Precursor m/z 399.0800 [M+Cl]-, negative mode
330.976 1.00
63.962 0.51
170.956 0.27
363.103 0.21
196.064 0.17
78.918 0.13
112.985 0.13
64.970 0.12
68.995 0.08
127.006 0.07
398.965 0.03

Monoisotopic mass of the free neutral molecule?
364.1102
Elemental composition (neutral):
C17H18ClFN4O2
Which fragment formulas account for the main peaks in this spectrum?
363.103 C17H17ClFN4O2-, 196.064 C9H11ClN3-
What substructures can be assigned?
methoxy; urea; benzene ring; pyridine; piperazine; aryl fluoride; aryl chloride
Structure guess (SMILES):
COc1ccc(NC(=O)N2CCN(c3ccncc3Cl)CC2)cc1F
MS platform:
Orbitrap ID-X
Energy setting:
NCE 15/20/60 merged
